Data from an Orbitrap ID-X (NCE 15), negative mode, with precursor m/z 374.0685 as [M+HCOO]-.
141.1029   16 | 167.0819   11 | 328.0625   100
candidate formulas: C7H17Cl2N9S (-0.5 ppm), C10H20NO7PS (+1.5 ppm), C14H17Cl2N3O2 (+1.6 ppm), C15H14F3NO2S (+1.7 ppm), C11H16N5O3PS (-2.6 ppm); 36 CHNOPSFCl formulas within 5 ppm
formula: C14H17Cl2N3O2
neutral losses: CH2O2 (formic acid from the adduct) to 328.0625
smiles: O=C(NNC(=O)C1CCCCC1)Nc1ccc(Cl)c(Cl)c1
